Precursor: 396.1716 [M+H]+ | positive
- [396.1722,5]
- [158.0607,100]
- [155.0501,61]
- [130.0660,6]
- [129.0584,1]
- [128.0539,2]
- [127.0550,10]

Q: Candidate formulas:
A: C13H25N5O9 (-2.3 ppm), C25H21N3O2 (+2.4 ppm), C19H23F2N3O4 (-3.4 ppm), C14H21N9O5 (-5.7 ppm), C11H28ClF2N7O2S (-9.8 ppm); 101 CHNOPSFCl formulas within 10 ppm
Q: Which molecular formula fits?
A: C25H21N3O2
Q: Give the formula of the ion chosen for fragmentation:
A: C25H22N3O2+
Q: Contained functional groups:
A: amide, benzene ring, pyridine, piperazine
Q: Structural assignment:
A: O=C(c1cccc2ccccc12)N1CCN(C(=O)c2cccc3ncccc23)CC1
Q: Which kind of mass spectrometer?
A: Bruker timsTOF Pro 2
Q: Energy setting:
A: 40 eV
Q: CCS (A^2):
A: 197.4
